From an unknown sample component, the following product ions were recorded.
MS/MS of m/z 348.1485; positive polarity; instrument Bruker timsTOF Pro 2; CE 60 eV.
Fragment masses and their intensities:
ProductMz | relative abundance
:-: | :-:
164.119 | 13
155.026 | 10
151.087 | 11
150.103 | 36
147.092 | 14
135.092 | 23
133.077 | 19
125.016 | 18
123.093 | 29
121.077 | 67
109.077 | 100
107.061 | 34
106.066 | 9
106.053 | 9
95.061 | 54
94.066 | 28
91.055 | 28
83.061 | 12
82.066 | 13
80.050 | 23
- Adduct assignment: [M+H]+
- Which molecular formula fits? C18H22ClN3O2
- What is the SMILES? Cc1ccc(Cl)c(OCC(=O)N2CCC(c3cnn(C)c3)CC2)c1
